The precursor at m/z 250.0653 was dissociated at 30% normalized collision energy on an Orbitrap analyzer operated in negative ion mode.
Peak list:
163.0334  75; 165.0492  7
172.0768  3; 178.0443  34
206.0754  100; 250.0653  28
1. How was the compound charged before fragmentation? [M-H]-
2. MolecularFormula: C11H13N3O2S
3. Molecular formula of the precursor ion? C11H12N3O2S-
4. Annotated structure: Cc1sc2ncnc(NC(C)C(=O)O)c2c1C
